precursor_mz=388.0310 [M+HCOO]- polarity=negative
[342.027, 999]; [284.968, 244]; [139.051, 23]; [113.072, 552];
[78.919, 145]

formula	C13H15BrFN3O2
fragments	342.027 C13H14BrFN3O2-; 284.968 C10H7BrFN2O2-; 113.072 C5H9N2O-; 78.919 Br-
smiles	C=CCNC(=O)CNC(=O)NCc1ccc(F)cc1Br
instrument	Bruker timsTOF Pro 2
collision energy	20 eV
ccs	178.4
